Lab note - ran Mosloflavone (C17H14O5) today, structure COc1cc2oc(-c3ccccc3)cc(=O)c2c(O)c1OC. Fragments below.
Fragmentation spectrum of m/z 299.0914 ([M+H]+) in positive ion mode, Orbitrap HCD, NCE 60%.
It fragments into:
ProductMz    INTENSITY    Annotation
283.061      64           C16H11O5+
266.058      83           C16H10O4+
255.066      114          C15H11O4+
254.058      40           C15H10O4+
238.063      966          C15H10O3+
210.068      592          C14H10O2+
209.060      36           C14H9O2+
192.057      60           C14H8O+
182.073      36
181.065      193
154.078      150
154.026      170
153.070      178
152.011      51
136.016      528
134.000      32
108.021      1000
105.033      101
103.054      43
80.026       37
